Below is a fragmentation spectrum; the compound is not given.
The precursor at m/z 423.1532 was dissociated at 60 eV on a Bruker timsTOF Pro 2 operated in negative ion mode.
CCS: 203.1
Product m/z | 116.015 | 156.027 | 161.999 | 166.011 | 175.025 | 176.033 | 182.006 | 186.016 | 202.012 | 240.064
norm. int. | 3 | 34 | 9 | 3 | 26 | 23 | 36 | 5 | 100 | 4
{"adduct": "[M-H]-", "precursor_ion": "C21H22F3N2O4-", "formula": "C21H23F3N2O4", "rdbe": "10", "groups": "amide; benzene ring; piperidine; furan; trifluoromethyl", "smiles": "c1(OCCC)ccc(C(F)(F)F)cc1NC(=O)C1CCN(C(=O)c2ccco2)CC1"}
